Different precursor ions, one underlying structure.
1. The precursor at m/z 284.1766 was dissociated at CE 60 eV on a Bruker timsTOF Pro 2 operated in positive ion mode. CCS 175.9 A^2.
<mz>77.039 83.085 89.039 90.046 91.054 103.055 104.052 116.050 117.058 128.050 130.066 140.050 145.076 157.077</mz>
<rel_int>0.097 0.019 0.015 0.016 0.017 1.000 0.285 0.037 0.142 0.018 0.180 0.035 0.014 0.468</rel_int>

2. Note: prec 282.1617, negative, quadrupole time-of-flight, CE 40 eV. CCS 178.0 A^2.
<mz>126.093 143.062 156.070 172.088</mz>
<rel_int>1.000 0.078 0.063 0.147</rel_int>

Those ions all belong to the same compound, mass 283.1693 from 284.1766 as [M+H]+, 283.1690 from 282.1617 as [M-H]-.
Q: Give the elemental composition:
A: C17H21N3O
Q: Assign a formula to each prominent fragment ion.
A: from the [M-H]- precursor, 172.088 C10H10N3-; 156.070 C10H8N2-; 143.062 C9H7N2-; 126.093 C7H12NO-
Q: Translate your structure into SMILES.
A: O=C(CC1CCCC1)NCc1ncc(-c2ccccc2)[nH]1
Q: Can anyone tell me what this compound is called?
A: 2-cyclopentyl-N-[(5-phenyl-1H-imidazol-2-yl)methyl]acetamide
